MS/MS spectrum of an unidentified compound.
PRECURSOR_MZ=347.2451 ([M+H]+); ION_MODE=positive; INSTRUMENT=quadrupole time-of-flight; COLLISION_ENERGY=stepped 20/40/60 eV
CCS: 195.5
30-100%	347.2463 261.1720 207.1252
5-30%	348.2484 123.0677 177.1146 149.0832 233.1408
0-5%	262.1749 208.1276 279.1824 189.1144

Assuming [M+H]+, what neutral mass results? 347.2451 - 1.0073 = 346.2378 Da.
For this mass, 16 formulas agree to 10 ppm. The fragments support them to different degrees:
C16H31FN4O3 -0.6 ppm, 83%
C17H35N2O3P -2.0 ppm, 83%
C19H30N4O2 +2.7 ppm, 83%
In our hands C19H30N4O2 and C16H31FN4O3 covered the product ions equally; we went with C19H30N4O2 (+2.7 ppm, RDBE 7).
Given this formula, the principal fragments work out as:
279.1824 C14H23N4O2+, loss of C5H8
261.1720 C14H21N4O+, loss of C5H10O
233.1408 C12H17N4O+, loss of C7H14O
207.1252 C10H15N4O+, loss of C9H16O
177.1146 C9H13N4+, loss of C10H18O2
149.0832 C7H9N4+, loss of C12H22O2
123.0677 C5H7N4+, loss of C14H24O2
Q: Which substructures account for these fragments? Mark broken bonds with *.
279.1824 *OC1CCN(c2nccc(NC3CCCOC3)n2)CC1
177.1146 *Nc1ccnc(N2CCC(*)CC2)n1
This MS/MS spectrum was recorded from c1cc(NC2CCCOC2)nc(N2CCC(OC3CCCC3)CC2)n1, which has the formula C19H30N4O2.
